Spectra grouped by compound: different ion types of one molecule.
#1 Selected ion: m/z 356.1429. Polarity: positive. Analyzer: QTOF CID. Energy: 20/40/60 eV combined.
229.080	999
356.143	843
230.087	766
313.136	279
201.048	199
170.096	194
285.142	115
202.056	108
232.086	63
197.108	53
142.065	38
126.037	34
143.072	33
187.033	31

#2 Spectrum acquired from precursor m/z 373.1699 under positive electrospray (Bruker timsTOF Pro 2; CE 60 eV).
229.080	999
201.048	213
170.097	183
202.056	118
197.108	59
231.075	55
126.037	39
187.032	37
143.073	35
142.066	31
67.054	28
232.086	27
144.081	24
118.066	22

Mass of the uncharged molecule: 372.1622 from 356.1429 as [M+H-NH3]+; 372.1626 from 373.1699 as [M+H]+.
Top-ranked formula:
C19H24N4O2S
Which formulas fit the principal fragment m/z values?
from the [M+H]+ precursor, 229.080 C13H13N2S+; 202.056 C11H10N2S+; 201.048 C11H9N2S+; 197.108 C13H13N2+; 126.037 C6H8NS+
Assigned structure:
CC(C)C(Sc1nc2c(n1-c1ccccc1)CCCC2)C(=O)NC(N)=O
